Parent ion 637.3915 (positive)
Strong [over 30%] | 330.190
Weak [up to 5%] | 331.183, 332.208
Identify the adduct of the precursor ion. [2M+Na]+. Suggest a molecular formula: C15H25N5O2. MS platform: Bruker timsTOF Pro 2. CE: 40 eV. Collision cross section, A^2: 251.1.
